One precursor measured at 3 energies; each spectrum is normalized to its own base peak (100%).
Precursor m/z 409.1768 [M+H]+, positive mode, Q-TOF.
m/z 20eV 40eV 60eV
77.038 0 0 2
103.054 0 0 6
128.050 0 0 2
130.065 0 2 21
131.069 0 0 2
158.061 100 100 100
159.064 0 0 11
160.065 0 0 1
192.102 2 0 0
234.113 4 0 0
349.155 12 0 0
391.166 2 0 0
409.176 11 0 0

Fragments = 349.155 C21H21N2O3+; 158.061 C10H8NO+; 130.065 C9H8N+
Formula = C23H24N2O5
Smiles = O=C(O)CC1c2cc(OC)c(OC)cc2CCN1C(=O)c1cn(C)c2ccccc12
